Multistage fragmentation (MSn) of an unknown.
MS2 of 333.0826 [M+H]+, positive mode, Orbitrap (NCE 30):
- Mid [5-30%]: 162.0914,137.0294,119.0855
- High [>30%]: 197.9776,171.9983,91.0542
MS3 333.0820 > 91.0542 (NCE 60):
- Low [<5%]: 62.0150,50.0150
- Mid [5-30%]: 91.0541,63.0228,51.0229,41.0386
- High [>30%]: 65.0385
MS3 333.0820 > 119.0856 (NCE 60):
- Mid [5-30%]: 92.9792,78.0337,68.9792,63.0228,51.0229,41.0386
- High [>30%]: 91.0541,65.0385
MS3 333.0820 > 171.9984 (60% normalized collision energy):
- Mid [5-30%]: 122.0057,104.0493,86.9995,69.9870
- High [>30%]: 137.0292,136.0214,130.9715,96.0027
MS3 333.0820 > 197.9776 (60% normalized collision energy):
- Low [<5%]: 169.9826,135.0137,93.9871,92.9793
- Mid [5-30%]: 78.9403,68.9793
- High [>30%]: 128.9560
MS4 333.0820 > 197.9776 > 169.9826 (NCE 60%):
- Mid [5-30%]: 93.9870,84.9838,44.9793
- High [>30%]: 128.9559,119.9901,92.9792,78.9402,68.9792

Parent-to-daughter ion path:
C17H18ClN2OS+ -(C10H11ClN2OS)-> C7H7+
C17H18ClN2OS+ -(C8H7ClN2OS)-> C9H11+
C17H18ClN2OS+ -(C10H11NO)-> C7H7ClNS+
C17H18ClN2OS+ -(C9H13N)-> C8H5ClNOS+ -(CO)-> C7H5ClNS+
Formula	C17H17ClN2OS
Smiles	CC(CNC(=O)c1cc2sc(Cl)cc2n1C)c1ccccc1
